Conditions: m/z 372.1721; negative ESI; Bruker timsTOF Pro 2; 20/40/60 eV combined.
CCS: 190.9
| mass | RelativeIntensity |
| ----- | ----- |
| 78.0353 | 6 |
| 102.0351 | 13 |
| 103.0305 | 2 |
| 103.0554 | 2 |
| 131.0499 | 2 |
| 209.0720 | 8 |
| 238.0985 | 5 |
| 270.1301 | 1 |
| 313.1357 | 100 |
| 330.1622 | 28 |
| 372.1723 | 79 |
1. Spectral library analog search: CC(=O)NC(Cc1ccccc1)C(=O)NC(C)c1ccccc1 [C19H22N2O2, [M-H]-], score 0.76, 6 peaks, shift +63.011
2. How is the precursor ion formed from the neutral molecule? [M-H]-
3. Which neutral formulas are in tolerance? C23H23N3O2 (+0.9 ppm), C16H20FN9O (+5.1 ppm), C17H28ClN3O4 (+6.8 ppm), C19H19N9 (+8.1 ppm), C13H27N9S2 (-9.9 ppm); 69 CHNOPSFCl formulas within 10 ppm
4. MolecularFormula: C23H23N3O2
5. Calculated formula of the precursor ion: C23H22N3O2-
6. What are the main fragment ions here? 330.1622 C21H20N3O-, 313.1357 C21H17N2O-, 102.0351 C7H4N-
7. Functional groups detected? amide; benzene ring; pyridine
8. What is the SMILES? CC(=O)NC(Cc1ccccc1)C(=O)NC(c1ccccc1)c1cccnc1
